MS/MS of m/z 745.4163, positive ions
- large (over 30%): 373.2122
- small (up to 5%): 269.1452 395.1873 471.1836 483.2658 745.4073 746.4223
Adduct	[2M+H]+
Neutral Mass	372.2049
Formula	C21H28N2O4
Instrument	Bruker timsTOF Pro 2
Collision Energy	20 eV
Ccs	278.2
